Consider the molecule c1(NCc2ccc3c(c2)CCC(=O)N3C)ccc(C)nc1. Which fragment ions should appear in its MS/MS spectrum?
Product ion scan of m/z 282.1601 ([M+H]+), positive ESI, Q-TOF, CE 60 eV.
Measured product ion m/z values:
large [30-100%]: 130.0654,146.0968. medium [5-30%]: 131.0729,132.0804,144.0809,145.0887,174.0916.
CCS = 176.8
